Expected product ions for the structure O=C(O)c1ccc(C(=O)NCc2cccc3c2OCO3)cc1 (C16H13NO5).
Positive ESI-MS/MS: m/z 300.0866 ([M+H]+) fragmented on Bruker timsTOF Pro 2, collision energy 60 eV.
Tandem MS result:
65.039 41 C5H5+
77.039 999 C6H5+
79.055 210 C6H7+
93.034 30 C6H5O+
105.034 329 C7H5O+
121.029 94 C7H5O2+
135.044 461 C8H7O2+
149.024 66 C8H5O3+
CCS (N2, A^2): 236.7
